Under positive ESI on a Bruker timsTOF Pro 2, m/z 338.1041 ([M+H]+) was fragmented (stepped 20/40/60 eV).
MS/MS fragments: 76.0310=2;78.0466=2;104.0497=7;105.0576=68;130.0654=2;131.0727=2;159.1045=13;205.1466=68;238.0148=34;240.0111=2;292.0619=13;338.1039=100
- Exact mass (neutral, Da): 337.0959
- Annotate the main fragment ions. 292.0619 C12H13F3NO2S+; 238.0148 C8H7F3NO2S+; 205.1466 C13H19NO+; 159.1045 C11H13N+; 105.0576 C7H7N+
- NEUTRAL_LOSSES: C2H6O (ethanol) to 292.0619
- Empirical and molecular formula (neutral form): C14H18F3NO3S
- Name: 4-ethoxy-1-(4-trifluoromethanesulfonylphenyl)piperidine
- Proposed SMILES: CCOC1CCN(c2ccc(S(=O)(=O)C(F)(F)F)cc2)CC1
